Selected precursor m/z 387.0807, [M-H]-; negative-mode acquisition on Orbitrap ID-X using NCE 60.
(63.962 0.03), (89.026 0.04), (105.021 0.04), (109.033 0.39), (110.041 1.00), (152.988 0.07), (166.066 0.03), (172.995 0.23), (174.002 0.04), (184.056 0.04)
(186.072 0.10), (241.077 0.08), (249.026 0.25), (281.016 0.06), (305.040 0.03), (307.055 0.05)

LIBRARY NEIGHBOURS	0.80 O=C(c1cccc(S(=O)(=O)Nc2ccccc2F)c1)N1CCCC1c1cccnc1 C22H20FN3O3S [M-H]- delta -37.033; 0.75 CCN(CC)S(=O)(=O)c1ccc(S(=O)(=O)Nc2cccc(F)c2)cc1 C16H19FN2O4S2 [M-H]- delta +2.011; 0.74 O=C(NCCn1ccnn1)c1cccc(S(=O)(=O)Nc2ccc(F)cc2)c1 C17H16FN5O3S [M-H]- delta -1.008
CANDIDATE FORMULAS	C11H16ClF3N6O4 (+1.6 ppm), C15H10F6N6 (+2.2 ppm), C19H17FN2O4S (-3.4 ppm); 92 CHNOPSFCl formulas within 5 ppm
FORMULA	C19H17FN2O4S
SMILES	CN(Cc1ccco1)C(=O)c1cccc(S(=O)(=O)Nc2ccccc2F)c1
